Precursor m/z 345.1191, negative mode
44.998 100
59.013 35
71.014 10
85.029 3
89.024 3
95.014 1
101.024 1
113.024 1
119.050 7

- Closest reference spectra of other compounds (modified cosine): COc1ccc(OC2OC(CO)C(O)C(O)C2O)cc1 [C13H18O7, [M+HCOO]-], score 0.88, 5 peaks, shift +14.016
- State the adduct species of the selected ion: [M+HCOO]-
- Which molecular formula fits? C14H20O7
- Fragment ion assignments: 119.050 C8H7O-, 71.014 C3H3O2-, 59.013 C2H3O2-, 44.998 CHO2-
- Which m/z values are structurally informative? 59.013 = acetate or sugar cross-ring ion
- Sum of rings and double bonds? 5
- Which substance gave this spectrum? Salidroside
- Candidate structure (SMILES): OCC1OC(OCCc2ccc(O)cc2)C(O)C(O)C1O
- What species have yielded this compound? Rhodiola rosea, Rhodiola sachalinensis, Rhodiola quadrifida, among others
- Instrument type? Orbitrap ID-X
- Energy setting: NCE 60%
